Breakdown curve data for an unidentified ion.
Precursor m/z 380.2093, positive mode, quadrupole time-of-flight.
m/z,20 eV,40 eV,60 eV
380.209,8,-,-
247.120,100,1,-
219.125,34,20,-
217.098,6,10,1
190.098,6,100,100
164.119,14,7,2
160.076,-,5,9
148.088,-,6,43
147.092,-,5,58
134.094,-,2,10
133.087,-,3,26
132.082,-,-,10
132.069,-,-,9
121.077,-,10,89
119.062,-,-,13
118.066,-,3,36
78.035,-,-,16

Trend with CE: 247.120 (C12H15N4O2+) dominant early, 190.098 (C10H12N3O+) dominant late.
Adduct	[M+H]+
Formula	C21H25N5O2
Smiles	O=C(NCC(=O)N1CCCc2ccccc21)N1CCN(c2ccccn2)CC1
Name	N-[2-oxo-2-(1,2,3,4-tetrahydroquinolin-1-yl)ethyl]-4-(pyridin-2-yl)piperazine-1-carboxamide
